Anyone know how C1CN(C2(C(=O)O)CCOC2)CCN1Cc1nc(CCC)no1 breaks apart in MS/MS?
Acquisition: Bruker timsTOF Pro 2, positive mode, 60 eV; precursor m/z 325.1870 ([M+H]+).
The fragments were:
70.066 3
83.061 25
97.077 20
98.084 100
